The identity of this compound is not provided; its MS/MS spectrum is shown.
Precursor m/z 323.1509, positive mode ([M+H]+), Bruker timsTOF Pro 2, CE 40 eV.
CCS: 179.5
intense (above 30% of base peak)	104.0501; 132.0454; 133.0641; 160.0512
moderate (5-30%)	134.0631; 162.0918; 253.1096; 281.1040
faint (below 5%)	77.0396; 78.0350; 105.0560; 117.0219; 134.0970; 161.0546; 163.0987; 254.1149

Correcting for [M+H]+, the parent compound comes out at 323.1509 - 1.0073 = 322.1436 Da.
There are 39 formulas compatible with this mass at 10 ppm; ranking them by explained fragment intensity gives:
C11H15FN10O +6.8 ppm, 94%
C18H18N4O2 +2.0 ppm, 93%
C13H19ClN8 +4.7 ppm, 93%
Tied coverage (C18H18N4O2 / C11H15FN10O). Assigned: C18H18N4O2 | +2.0 ppm | RDBE 12
Annotated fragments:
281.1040 C15H13N4O2+, loss of C3H6
253.1096 C14H13N4O+, loss of C4H6O
162.0918 C10H12NO+, loss of C8H7N3O
160.0512 C8H6N3O+, loss of C10H13NO
133.0641 C9H9O+, loss of C9H10N4O
132.0454 C8H6NO+, loss of C10H13N3O
104.0501 C7H6N+, loss of C11H13N3O2
Possible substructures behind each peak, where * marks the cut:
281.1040 *Oc1cc(C)ccc1N(*)C(=O)c1ccc2c(c1)nnn2C
162.0918 *N1CC(C)Oc2cc(C)ccc21
160.0512 *C(=O)c1ccc2c(c1)nnn2C
133.0641 *c1ccc(C)cc1OC(*)C
The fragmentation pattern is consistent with Cc1ccc2c(c1)OC(C)CN2C(=O)c1ccc2c(c1)nnn2C, formula C18H18N4O2.
Note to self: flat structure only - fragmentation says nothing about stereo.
